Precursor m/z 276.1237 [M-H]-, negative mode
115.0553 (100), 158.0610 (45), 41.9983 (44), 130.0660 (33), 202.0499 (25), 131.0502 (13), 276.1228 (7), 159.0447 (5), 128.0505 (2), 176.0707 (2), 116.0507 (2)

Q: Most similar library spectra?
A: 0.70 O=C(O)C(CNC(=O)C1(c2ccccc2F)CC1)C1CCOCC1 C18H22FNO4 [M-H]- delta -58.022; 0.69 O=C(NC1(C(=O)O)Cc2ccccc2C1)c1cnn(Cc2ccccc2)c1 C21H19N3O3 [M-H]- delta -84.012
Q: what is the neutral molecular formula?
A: C15H19NO4
Q: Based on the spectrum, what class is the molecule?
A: Tetrahydroisoquinolines
Q: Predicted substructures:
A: carboxylic acid, carbamate, benzene ring
Q: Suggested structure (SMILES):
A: CC(C)(C)OC(=O)N1Cc2ccccc2CC1C(=O)O
Q: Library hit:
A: Boc-D-Tic-OH
Q: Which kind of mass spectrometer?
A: Orbitrap ID-X, MSn scans merged into one pseudo-MS2
Q: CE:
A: merged NCE 20/30/40/60
